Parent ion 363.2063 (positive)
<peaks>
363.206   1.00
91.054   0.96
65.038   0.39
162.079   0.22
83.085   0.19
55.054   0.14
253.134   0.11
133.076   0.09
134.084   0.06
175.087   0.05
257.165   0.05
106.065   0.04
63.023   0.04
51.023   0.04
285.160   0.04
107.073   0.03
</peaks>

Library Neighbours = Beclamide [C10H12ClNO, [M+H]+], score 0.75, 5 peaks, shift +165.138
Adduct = [M+H]+
Formula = C23H26N2O2
Fragments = 162.079 C9H10N2O+, 91.054 C7H7+, 83.085 C6H11+, 65.038 C5H5+, 55.054 C4H7+
Rdbe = 12
Smiles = O=C(Nc1ccc2c(c1)CCC(=O)N2Cc1ccccc1)C1CCCCC1
Instrument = Orbitrap ID-X, MSn scans merged into one pseudo-MS2
Collision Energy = NCE 20/40/45/60 merged
